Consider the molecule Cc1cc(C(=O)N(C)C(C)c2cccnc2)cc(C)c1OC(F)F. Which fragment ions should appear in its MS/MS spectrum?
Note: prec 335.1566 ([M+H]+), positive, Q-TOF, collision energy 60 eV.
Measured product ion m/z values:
No.	Peak m/z	rel. int.	Annotation
1	77.0392	25
2	80.0500	25	C5H6N+
3	91.0547	11	C7H7+
4	103.0548	22	C8H7+
5	106.0656	66	C7H8N+
6	121.0653	18	C8H9O+
7	123.0611	33
8	149.0602	100	C9H9O2+
9	162.0925	23
10	199.0578	27	C10H9F2O2+
11	210.0919	27
CCS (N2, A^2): 185.4
